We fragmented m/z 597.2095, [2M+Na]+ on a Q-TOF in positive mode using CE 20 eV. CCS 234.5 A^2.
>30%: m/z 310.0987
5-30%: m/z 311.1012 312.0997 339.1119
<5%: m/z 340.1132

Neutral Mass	287.1092
Formula	C15H17N3OS
Fragments	310.0987 C15H17N3NaOS+
